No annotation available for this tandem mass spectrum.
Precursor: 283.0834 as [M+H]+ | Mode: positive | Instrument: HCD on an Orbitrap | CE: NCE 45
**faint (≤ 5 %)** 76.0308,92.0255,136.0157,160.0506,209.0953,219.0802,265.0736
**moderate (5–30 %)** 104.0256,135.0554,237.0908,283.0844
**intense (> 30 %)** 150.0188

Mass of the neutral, [M+H]+ basis: 283.0834 - 1.0073 = 282.0761 Da
17 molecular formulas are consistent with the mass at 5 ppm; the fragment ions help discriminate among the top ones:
C11H11FN4O4 -1.1 ppm, 99%
C12H15N2O4P -2.9 ppm, 92%
C14H10N4O3 +3.0 ppm, 100%
Rather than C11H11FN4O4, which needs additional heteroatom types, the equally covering C14H10N4O3 is selected (+3.0 ppm, RDBE 12).
Explained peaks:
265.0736 C14H9N4O2+, loss of water (H2O)
237.0908 C14H11N3O+, loss of a nitro radical (NO2)
219.0802 C14H9N3+, loss of H2NO3
150.0188 C7H4NO3+, loss of C7H7N3
104.0256 C7H4O+, loss of C7H7N4O2
What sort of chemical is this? Benzimidazoles
Answer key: N-(1H-benzo[d]imidazol-2-yl)-3-nitrobenzamide (C14H10N4O3); SMILES O=C(Nc1nc2ccccc2[nH]1)c1cccc([N+](=O)[O-])c1
